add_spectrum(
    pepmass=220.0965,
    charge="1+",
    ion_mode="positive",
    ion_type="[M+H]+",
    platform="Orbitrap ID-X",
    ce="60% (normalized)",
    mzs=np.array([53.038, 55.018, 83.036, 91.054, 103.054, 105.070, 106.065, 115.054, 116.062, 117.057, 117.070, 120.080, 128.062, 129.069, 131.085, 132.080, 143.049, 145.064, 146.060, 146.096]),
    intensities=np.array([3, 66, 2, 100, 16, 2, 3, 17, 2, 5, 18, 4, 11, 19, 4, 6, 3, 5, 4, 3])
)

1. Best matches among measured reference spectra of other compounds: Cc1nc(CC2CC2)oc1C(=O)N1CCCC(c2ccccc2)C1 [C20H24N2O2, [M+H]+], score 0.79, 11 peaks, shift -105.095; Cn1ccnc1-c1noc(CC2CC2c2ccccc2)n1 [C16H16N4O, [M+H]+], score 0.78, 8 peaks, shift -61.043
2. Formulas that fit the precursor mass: C10H15F2NS (-0.5 ppm), C12H13NO3 (-1.5 ppm), C7H14ClN5O (+2.4 ppm), C6H14N5O2P (+3.3 ppm), C7H13F4NO2 (+4.5 ppm)
3. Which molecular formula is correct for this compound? C12H13NO3
4. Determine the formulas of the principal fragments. 132.080 C9H10N+; 129.069 C10H9+; 128.062 C10H8+; 117.070 C9H9+; 115.054 C9H7+; 103.054 C8H7+; 91.054 C7H7+; 55.018 C3H3O+
5. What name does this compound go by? 6-oxo-3-phenylpiperidine-3-carboxylic acid
6. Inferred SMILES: O=C1CCC(C(=O)O)(c2ccccc2)CN1
